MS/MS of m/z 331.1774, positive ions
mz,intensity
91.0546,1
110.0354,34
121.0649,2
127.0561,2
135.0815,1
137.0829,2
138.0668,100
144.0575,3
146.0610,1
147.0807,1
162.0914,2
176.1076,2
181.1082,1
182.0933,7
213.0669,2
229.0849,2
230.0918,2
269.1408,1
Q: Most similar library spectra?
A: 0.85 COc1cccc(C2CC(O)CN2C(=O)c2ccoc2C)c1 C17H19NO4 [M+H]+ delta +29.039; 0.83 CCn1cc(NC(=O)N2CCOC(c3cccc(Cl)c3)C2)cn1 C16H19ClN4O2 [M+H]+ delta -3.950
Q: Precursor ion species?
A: [M+H]+
Q: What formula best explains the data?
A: C17H22N4O3
Q: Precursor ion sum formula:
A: C17H23N4O3+
Q: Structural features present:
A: amide; methoxy; benzene ring; morpholine
Q: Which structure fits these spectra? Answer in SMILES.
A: CCn1nc(C)c(C(=O)N2CCOC(c3cccc(OC)c3)C2)n1
Q: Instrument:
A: Bruker timsTOF Pro 2
Q: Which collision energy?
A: 40 eV
Q: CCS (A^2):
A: 181.4
